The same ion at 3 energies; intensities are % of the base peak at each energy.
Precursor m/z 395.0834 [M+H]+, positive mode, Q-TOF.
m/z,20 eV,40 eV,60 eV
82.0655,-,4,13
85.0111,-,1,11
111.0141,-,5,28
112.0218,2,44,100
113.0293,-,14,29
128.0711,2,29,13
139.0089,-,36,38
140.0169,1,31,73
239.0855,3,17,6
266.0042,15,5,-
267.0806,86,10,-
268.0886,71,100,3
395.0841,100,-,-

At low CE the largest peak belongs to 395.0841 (C18H20ClN2O4S+); by high CE, 112.0218 (C5H6NS+) is largest.
Q: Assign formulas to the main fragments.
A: 267.0806 C12H15N2O3S+, 266.0042 C12H9ClNO2S+, 239.0855 C11H15N2O2S+, 140.0169 C6H6NOS+, 128.0711 C6H10NO2+, 113.0293 C5H7NS+, 112.0218 C5H6NS+, 111.0141 C5H5NS+
Q: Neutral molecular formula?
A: C18H19ClN2O4S
Q: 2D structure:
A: Cc1nc(COc2ccc(Cl)cc2)sc1C(=O)N1CCC(C)(C(=O)O)C1
Q: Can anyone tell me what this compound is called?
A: 1-{2-[(4-chlorophenoxy)methyl]-4-methyl-1,3-thiazole-5-carbonyl}-3-methylpyrrolidine-3-carboxylic acid
